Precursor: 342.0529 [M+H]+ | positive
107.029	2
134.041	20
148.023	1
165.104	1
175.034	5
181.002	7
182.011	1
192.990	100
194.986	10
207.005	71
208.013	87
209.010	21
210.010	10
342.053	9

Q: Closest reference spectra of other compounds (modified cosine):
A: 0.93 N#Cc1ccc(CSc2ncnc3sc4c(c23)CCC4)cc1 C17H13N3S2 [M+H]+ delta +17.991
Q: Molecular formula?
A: C17H12FN3S2
Q: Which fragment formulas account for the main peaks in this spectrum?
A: 208.013 C9H8N2S2+, 207.005 C9H7N2S2+, 192.990 C8H5N2S2+
Q: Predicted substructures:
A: nitrile, thioether, benzene ring, thiophene, pyrimidine, aryl fluoride
Q: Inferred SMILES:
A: N#Cc1ccc(F)c(CSc2ncnc3sc4c(c23)CCC4)c1
Q: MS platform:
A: Bruker timsTOF Pro 2
Q: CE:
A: 40 eV
Q: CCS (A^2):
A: 182.2
